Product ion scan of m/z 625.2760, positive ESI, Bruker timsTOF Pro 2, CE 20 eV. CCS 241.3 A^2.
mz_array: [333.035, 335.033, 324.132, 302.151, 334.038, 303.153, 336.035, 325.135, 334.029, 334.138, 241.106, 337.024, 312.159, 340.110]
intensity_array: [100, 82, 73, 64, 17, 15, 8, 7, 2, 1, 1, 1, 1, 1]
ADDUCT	[2M+Na]+
FORMULA	C16H19N3O3
FRAGMENTS	324.132 C16H19N3NaO3+
